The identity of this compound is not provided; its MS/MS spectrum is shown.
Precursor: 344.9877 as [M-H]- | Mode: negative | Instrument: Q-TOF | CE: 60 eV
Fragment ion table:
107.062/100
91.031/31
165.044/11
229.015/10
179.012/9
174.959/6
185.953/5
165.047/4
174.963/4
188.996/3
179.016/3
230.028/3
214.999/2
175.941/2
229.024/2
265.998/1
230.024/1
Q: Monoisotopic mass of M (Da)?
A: 345.9946
Q: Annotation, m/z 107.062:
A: C6H7N2-
Q: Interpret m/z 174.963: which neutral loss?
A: C7H7ClN2O
Q: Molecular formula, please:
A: C13H12Cl2N2O3S
Q: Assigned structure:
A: COc1cc(Cl)c(S(=O)(=O)Nc2cccc(C)n2)cc1Cl
Q: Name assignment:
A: 2,5-dichloro-4-methoxy-N-(6-methylpyridin-2-yl)benzene-1-sulfonamide
